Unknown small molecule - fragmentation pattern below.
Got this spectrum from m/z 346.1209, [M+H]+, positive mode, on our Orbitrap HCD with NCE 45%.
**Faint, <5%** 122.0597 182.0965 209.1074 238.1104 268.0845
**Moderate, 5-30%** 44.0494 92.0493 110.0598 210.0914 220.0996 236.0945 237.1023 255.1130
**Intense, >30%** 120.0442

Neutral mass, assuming [M+H]+: 346.1209 - 1.0073 = 345.1136 Da.
Accurate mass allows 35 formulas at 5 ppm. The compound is C17H19N3O3S (-3.2 ppm, 10 rings plus double bonds).
Annotated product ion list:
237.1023 C15H13N2O+, loss of C2H7NO2S
236.0945 C15H12N2O+, loss of C2H8NO2S
209.1074 C14H13N2+, loss of C3H7NO3S
120.0442 C7H6NO+, loss of C10H14N2O2S
92.0493 C6H6N+, loss of C11H14N2O3S
44.0494 C2H6N+, loss of C15H14N2O3S
Which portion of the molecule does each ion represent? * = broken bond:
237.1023 *c1ccc2c(c1)N(C(=O)c1ccc(C)nc1)CC2
236.0945 *c1ccc2c(c1)N(C(=O)c1ccc(C)nc1)CC2
120.0442 *C(=O)c1ccc(C)nc1
92.0493 *c1ccc(C)nc1
Final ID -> Cc1ccc(C(=O)N2CCc3ccc(S(=O)(=O)N(C)C)cc32)cn1 | C17H19N3O3S
